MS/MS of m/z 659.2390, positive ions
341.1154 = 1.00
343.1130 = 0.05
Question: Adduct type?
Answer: [2M+Na]+
Question: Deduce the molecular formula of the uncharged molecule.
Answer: C16H19ClN4O
Question: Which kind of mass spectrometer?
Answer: Bruker timsTOF Pro 2
Question: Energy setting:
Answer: 40 eV
Question: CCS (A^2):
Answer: 260.9
